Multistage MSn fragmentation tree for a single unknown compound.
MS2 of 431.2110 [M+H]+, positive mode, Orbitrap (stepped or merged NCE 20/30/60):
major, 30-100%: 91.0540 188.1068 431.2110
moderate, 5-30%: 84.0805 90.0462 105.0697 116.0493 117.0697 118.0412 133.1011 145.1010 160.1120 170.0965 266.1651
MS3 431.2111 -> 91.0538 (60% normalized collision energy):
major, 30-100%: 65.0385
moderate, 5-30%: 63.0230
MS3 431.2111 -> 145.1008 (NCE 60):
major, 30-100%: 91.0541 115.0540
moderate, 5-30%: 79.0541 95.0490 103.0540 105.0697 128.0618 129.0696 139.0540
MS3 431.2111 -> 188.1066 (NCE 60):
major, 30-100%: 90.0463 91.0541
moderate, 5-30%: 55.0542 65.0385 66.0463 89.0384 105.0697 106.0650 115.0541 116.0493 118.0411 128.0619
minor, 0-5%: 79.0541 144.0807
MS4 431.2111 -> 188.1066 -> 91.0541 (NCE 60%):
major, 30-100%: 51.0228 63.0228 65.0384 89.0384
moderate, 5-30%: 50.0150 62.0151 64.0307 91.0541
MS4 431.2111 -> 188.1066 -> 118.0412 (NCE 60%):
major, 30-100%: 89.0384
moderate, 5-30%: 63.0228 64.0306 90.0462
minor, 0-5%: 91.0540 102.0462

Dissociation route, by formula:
C22H31N4O3S+ -(C15H24N4O3S)-> C7H7+
C22H31N4O3S+ -(C10H17N3O2S)-> C12H14NO+ -(C5H7NO)-> C7H7+
C22H31N4O3S+ -(C10H17N3O2S)-> C12H14NO+ -(C4H8N)-> C8H6O+
Q: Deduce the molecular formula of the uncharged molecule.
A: C22H30N4O3S
Q: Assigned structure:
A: Cc1nn(Cc2ccc(C(=O)NCC3CC3)cc2)c(C)c1S(=O)(=O)N1CCCCC1
Q: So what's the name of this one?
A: N-(CYCLOPROPYLMETHYL)-4-{[3,5-DIMETHYL-4-(PIPERIDINE-1-SULFONYL)-1H-PYRAZOL-1-YL]METHYL}BENZAMIDE
